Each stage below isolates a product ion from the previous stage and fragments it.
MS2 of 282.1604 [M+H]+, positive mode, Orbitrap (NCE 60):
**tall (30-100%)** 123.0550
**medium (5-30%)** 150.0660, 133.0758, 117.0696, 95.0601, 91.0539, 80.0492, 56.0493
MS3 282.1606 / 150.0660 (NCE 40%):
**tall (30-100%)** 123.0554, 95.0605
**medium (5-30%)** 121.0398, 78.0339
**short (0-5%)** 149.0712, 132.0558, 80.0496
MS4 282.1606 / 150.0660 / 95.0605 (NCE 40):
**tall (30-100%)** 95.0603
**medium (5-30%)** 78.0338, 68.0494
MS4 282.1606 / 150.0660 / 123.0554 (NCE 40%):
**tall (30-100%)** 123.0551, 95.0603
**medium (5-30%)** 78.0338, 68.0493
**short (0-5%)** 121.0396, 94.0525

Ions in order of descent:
C17H20N3O+, minus C10H12 gives C7H8N3O+, minus C2HNO gives C5H7N2+
C17H20N3O+, minus C10H12 gives C7H8N3O+, minus CHN gives C6H7N2O+
formula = C17H19N3O
smiles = NC(=O)c1cnccc1N1CCC(c2ccccc2)CC1
